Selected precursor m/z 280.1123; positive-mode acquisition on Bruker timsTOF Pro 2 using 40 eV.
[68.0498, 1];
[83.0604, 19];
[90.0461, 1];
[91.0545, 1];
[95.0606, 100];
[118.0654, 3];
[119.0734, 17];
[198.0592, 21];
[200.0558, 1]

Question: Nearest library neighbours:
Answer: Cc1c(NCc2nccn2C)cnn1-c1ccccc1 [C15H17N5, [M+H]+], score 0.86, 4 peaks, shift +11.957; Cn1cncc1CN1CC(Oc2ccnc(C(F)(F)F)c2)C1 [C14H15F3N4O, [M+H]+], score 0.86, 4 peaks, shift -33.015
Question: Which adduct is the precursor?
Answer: [M+H]+
Question: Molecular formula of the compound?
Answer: C13H17N3O2S
Question: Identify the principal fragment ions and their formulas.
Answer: 198.0592 C9H12NO2S+; 119.0734 C8H9N+; 95.0606 C5H7N2+; 83.0604 C4H7N2+
Question: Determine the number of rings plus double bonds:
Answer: 7
Question: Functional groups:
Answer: sulfone, aniline nitrogen, benzene ring, pyrazole
Question: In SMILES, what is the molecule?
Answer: Cc1ccc(NCc2ccnn2C)cc1S(C)(=O)=O
Question: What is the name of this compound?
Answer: 3-methanesulfonyl-4-methyl-N-[(1-methyl-1H-pyrazol-5-yl)methyl]aniline
